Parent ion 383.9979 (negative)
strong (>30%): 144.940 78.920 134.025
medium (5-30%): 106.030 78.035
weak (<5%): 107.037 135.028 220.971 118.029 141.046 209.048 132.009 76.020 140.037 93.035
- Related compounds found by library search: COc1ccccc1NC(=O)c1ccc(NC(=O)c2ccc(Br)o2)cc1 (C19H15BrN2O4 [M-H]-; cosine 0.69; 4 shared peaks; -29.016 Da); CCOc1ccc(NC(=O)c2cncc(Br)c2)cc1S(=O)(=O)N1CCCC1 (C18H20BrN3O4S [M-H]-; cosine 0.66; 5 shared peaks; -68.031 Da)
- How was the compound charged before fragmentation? [M-H]-
- Neutral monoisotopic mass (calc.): 385.0062
- Formula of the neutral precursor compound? C17H12BrN3O3
- Product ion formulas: 144.940 C3H2BrN2-, 134.025 C7H4NO2-, 107.037 C6H5NO-, 106.030 C6H4NO-, 78.920 Br-, 78.035 C5H4N-
- Can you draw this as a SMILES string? O=C(Nc1ccc2c(c1)OCO2)c1cccc(-n2cc(Br)cn2)c1
- MS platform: Bruker timsTOF Pro 2
- Collision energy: 60 eV
- CCS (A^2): 185.7
